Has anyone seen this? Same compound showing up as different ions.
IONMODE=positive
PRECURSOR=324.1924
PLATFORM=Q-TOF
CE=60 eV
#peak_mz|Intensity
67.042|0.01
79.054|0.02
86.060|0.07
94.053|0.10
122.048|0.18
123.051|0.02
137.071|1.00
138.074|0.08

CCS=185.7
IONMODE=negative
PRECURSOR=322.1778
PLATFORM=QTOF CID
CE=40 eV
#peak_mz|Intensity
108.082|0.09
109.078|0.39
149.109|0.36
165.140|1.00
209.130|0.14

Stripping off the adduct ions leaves 323.1851 from 324.1924 as [M+H]+; 323.1851 from 322.1778 as [M-H]-.
Q: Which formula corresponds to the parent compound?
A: C16H25N3O4
Q: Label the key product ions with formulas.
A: from the [M-H]- precursor, 165.140 C10H17N2-, 149.109 C9H13N2-, 109.078 C6H9N2-, 108.082 C7H10N-
Q: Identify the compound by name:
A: 4-[1-tert-butyl-5-(propan-2-yl)-1H-pyrazole-3-carbonyl]morpholine-3-carboxylic acid
Q: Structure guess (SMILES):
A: CC(C)c1cc(C(=O)N2CCOCC2C(=O)O)nn1C(C)(C)C
